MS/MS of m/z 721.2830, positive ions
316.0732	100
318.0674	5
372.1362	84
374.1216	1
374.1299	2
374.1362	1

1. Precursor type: [2M+Na]+
2. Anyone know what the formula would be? C17H23N3O3S
3. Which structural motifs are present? amide, sulfonamide, benzene ring
4. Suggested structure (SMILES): Cc1c(NC(=O)c2cccn2C)cccc1S(=O)(=O)NC(C)(C)C
5. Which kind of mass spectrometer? Bruker timsTOF Pro 2
6. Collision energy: 60 eV
7. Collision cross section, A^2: 262.1
